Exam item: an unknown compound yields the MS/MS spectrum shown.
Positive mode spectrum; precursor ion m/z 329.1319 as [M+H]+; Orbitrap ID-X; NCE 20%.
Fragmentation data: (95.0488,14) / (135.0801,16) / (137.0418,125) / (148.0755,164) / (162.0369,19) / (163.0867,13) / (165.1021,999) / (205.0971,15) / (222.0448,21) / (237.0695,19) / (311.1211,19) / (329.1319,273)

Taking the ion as [M+H]+, the neutral mass is 329.1319 - 1.0073 = 328.1246 Da.
30 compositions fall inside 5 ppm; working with C18H20N2O2S (+0.2 ppm; RDBE 10).
Subformula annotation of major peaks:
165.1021 C9H13N2O+, loss of C9H8OS
148.0755 C9H10NO+, loss of C9H11NOS
137.0418 C8H9S+, loss of C10H12N2O2
Structure: COc1cc(C=NNC(=O)CSc2ccccc2C)ccc1C (C18H20N2O2S).
